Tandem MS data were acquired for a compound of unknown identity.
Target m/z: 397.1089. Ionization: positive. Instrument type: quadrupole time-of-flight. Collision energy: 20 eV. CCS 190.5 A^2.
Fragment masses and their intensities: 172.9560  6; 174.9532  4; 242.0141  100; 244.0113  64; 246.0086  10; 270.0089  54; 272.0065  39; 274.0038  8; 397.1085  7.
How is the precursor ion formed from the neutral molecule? [M+H]+. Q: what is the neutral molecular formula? C19H22Cl2N2O3. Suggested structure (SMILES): C1N(C(=O)C2CCCN2C(=O)c2cc(Cl)ccc2Cl)CCOC12CCC2.
